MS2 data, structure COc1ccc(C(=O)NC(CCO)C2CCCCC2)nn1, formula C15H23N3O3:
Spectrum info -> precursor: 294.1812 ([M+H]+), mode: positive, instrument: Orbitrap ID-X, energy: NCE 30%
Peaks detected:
-----
• 67.054 — 16 (C5H7+)
• 81.070 — 55 (C6H9+)
• 95.085 — 13 (C7H11+)
• 123.117 — 15 (C9H15+)
• 136.051 — 5 (C6H6N3O+)
• 140.143 — 4 (C9H18N+)
• 154.061 — 100 (C6H8N3O2+)
• 155.045 — 40
• 276.172 — 5 (C15H22N3O2+)
-----
